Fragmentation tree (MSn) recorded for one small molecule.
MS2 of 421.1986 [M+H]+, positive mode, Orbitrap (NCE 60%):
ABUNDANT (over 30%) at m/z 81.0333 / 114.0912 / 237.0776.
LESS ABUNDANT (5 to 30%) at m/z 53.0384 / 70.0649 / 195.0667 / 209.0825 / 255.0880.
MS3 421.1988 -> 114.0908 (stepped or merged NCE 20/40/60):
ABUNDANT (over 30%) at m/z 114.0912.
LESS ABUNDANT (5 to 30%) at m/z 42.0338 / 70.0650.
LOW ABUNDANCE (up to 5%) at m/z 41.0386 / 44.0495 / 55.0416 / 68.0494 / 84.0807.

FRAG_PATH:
C22H25N6O3+ -(C16H13N5O2)-> C6H12NO+
Q: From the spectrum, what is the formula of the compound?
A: C22H24N6O3
Q: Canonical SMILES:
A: Nc1c(C(=O)NCc2ccco2)c2nc3ccccc3nc2n1CCN1CCOCC1
